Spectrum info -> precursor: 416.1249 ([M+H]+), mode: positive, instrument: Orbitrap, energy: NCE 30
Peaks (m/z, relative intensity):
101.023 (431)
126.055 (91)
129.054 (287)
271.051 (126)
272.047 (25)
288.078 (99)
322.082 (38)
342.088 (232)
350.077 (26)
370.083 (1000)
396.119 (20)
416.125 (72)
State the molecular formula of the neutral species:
C18H20F3N3O3S
Unsaturation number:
9
Elucidated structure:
CCOC(=O)CCC(=O)N1CCN(c2nc3c(C(F)(F)F)cccc3s2)CC1
